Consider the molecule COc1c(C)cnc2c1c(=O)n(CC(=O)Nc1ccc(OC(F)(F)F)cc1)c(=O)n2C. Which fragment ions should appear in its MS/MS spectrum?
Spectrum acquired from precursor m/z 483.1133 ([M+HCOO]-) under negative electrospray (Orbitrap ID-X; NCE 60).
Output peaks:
41.9980	24
146.0716	23
160.0508	45
162.0426	39
177.0661	53
219.0639	52
220.0717	100
234.0874	20
